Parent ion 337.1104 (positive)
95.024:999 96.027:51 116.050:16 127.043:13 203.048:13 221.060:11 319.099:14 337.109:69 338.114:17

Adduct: [M+H]+
Formula: C18H13FN4O2
Precursor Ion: C18H14FN4O2+
Groups: amide, nitrile, benzene ring, pyrazole, aryl fluoride
Smiles: N#Cc1cccc(COc2ccc(NC(=O)c3cc[nH]n3)cc2F)c1
Instrument: Bruker timsTOF Pro 2
Collision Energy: stepped 20/40/60 eV
Ccs: 171.7
